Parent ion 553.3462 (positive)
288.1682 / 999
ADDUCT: [2M+Na]+
FORMULA: C14H23N3O2
FRAGMENTS: 288.1682 C14H23N3NaO2+
INSTRUMENT: Bruker timsTOF Pro 2
COLLISION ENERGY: 60 eV
CCS: 228.0
